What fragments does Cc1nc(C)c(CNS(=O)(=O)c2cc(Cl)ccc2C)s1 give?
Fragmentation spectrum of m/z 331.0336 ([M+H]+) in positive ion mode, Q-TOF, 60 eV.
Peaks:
  67.042 75
  68.050 61
  70.996 55
  72.003 68
  73.011 59
  83.061 47
  84.003 52
  85.010 63
  86.006 37
  100.022 348
  107.061 31
  113.030 187
  114.037 185
  125.016 62
  126.037 583
  127.035 621
  141.048 1000
CCS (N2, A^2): 167.8
